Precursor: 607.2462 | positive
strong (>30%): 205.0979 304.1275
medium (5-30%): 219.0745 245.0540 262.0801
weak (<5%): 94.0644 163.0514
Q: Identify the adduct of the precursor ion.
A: [2M+H]+
Q: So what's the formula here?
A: C13H16F3N3O2
Q: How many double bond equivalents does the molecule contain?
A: 6
Q: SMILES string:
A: CC(C)NC(=O)Nc1cccc(C(=O)NCC(F)(F)F)c1
Q: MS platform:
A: Bruker timsTOF Pro 2
Q: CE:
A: 40 eV
Q: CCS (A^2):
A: 235.8
